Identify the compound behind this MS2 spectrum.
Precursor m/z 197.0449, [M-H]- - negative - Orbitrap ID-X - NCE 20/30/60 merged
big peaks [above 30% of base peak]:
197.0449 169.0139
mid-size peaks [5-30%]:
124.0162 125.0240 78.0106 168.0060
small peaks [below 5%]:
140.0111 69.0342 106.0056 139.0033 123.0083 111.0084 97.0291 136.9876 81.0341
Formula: C9H10O5
Smiles: CCOC(=O)c1cc(O)c(O)c(O)c1
Name: Ethyl gallate
